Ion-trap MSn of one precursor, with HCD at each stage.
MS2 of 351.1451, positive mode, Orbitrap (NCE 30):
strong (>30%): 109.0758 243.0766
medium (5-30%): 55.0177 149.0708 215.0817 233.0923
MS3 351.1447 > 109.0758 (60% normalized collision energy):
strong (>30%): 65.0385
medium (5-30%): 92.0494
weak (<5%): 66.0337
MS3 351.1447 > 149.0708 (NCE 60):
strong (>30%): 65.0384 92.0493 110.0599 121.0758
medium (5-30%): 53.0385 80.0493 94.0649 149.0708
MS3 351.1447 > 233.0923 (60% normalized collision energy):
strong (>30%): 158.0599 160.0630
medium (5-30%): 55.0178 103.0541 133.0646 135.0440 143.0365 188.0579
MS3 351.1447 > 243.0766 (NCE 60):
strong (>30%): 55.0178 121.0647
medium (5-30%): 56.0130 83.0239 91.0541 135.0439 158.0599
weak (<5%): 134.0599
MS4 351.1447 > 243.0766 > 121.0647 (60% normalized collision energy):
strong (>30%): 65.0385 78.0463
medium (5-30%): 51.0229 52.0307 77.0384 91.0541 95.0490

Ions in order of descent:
C19H19N4O3+ -(C13H10N2O3)-> C6H9N2+
C19H19N4O3+ -(C11H10N2O2)-> C8H9N2O+
C19H19N4O3+ -(C6H8N2)-> C13H11N2O3+
1. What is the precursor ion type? [M+H]+
2. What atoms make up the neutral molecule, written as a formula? C19H18N4O3
3. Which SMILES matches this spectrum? c1(=O)cc(-c2ccc(OC)cc2)ncn1CC(=O)Nc1cccc(C)n1
